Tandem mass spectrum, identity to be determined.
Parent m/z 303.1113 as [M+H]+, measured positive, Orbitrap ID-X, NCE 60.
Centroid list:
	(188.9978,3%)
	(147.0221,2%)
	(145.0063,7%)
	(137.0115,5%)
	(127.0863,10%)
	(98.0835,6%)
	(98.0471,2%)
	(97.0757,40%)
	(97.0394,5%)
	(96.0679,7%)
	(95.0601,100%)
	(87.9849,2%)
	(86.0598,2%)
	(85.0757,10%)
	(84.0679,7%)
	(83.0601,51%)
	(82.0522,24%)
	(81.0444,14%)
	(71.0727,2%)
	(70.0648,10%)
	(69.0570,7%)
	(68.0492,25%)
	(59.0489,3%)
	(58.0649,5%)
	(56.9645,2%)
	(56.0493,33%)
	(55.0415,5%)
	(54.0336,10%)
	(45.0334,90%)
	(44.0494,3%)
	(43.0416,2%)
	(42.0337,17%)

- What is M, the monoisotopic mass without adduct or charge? 302.1049
- Which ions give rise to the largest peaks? 95.0601 C5H7N2+; 83.0601 C4H7N2+; 45.0334 C2H5O+
- Which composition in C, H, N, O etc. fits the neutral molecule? C11H18N4O4S
- Inferred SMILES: O=C(COC)N1CCN(S(=O)(=O)c2cn(C)cn2)CC1
